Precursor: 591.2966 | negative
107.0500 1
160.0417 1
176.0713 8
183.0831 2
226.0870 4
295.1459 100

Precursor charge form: [2M-H]-. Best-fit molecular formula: C18H20N2O2. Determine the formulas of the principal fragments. 295.1459 C18H19N2O2-, 176.0713 C10H10NO2-. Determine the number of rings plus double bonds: 10. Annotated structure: Cc1cc(O)cc(C(=O)N2CCN(c3ccccc3)CC2)c1. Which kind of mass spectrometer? Bruker timsTOF Pro 2. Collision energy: 60 eV. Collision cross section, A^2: 243.0.
